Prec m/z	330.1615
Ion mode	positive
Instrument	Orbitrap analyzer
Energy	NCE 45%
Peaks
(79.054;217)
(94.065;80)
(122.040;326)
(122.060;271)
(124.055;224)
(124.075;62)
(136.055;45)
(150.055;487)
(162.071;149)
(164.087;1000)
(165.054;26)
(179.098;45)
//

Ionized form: [M+H]+. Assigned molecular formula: C18H20FN3O2. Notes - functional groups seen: amide, aniline nitrogen, benzene ring, pyridine, pyrrolidine, aryl fluoride. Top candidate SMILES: CCc1cc(C(=O)NC2CCN(c3ccccc3F)C2)cc(=O)[nH]1.
